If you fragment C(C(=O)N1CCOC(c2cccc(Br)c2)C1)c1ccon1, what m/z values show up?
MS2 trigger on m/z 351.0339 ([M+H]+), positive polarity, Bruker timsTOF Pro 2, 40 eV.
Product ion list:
large, above 30% of base peak: 242.0175 [C10H13BrNO+]; 130.0654 [C9H8N+]; 82.0294 [C4H4NO+]; 224.0074 [C10H11BrN+]; 116.0624 [C9H8+]; 145.0888 [C10H11N+]; 128.0625 [C10H8+]; 144.0812 [C10H10N+]
CCS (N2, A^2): 174.0
